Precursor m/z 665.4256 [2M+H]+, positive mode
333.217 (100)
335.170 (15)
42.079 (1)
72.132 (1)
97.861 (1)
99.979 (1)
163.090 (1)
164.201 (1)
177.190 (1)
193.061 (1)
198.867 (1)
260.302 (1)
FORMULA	C19H28N2O3
SMILES	CC(O)(CCC)C(=O)NC1CCN(C(=O)c2ccc(C)cc2)CC1
INSTRUMENT	Bruker timsTOF Pro 2
COLLISION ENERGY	20 eV
CCS	269.1
